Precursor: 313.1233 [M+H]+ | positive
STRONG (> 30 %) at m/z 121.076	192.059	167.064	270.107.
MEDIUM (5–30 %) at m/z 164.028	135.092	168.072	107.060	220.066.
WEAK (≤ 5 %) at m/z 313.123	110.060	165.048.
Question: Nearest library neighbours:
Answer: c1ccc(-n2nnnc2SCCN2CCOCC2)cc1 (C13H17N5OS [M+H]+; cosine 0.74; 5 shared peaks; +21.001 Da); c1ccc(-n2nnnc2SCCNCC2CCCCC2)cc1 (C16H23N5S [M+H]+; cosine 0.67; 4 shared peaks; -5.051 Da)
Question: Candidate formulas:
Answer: C15H16N6S (+1.0 ppm), C12H17FN6OS (-2.7 ppm), C10H20N2O9 (-2.7 ppm); 25 CHNOPSFCl formulas within 5 ppm
Question: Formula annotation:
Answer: C15H16N6S
Question: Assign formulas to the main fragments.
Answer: 167.064 C8H11N2S+, 135.092 C8H11N2+, 121.076 C7H9N2+
Question: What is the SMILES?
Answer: c1ccc(-n2nnnc2SCCNCc2ccccn2)cc1
Question: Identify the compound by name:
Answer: 2-(1-phenyltetrazol-5-yl)sulfanyl-N-(pyridin-2-ylmethyl)ethanamine
Question: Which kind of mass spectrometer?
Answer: Orbitrap ID-X
Question: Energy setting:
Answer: 20% (normalized)
